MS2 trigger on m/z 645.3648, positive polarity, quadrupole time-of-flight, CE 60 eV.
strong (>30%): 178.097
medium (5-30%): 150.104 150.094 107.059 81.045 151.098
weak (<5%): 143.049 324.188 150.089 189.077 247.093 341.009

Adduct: [2M+H]+
Formula: C19H22N4O
Smiles: O=C(NC1C2Cc3ccccc3C21)N1CCCC(c2cn[nH]c2)C1
Name: N-{1H,1aH,6H,6aH-cyclopropa[a]inden-1-yl}-3-(1H-pyrazol-4-yl)piperidine-1-carboxamide
